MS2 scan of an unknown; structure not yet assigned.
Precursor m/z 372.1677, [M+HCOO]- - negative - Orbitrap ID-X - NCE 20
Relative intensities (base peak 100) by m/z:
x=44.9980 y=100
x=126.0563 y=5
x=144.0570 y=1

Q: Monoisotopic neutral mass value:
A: 327.1695
Q: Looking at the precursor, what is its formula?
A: C18H22N5O4-
Q: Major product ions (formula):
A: 126.0563 C6H8NO2-
Q: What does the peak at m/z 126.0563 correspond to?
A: C6H8NO2-
Q: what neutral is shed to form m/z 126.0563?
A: C12H14N4O2
Q: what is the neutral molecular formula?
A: C17H21N5O2
Q: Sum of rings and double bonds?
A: 10
Q: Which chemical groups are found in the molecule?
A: amide; benzene ring
Q: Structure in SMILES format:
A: CCNC(=O)CCC(=O)N1CC(n2cc(-c3ccccc3)nn2)C1
